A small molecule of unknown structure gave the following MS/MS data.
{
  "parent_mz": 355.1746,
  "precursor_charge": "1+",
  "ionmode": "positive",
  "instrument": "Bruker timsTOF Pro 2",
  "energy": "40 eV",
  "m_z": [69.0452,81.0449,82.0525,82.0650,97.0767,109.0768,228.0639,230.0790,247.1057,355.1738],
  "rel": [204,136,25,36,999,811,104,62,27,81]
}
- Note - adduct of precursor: [M+H]+
- What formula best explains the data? C17H21F3N4O
- Assigned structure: CCn1cncc1CNC1CCN(c2cccc(OC(F)(F)F)c2)C1
